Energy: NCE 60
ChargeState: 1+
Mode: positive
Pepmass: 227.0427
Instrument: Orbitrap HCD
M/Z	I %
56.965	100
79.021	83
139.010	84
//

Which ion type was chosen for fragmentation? [M+Na]+
Which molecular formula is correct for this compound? C10H8N2O3
